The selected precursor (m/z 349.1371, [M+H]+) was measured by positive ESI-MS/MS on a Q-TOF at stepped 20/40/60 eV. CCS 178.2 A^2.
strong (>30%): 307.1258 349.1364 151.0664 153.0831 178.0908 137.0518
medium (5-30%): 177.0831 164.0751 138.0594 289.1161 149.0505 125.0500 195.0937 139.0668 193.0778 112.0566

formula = C18H18F2N2O3
smiles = c1c(F)ccc2c1NC(=O)CCN2CC(O)COc1ccc(F)cc1
